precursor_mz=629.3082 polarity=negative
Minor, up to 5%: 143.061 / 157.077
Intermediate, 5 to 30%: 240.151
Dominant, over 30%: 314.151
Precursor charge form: [2M-H]-
Top-ranked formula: C17H21N3O3
Functional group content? carboxylic acid; tertiary amine; nitrile; benzene ring; piperazine
Library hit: 3-{4-[(3-cyanophenyl)methyl]piperazin-1-yl}oxolane-3-carboxylic acid
Predicted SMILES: N#Cc1cccc(CN2CCN(C3(C(=O)O)CCOC3)CC2)c1
Instrument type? Bruker timsTOF Pro 2
Collision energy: 40 eV
CCS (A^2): 253.3
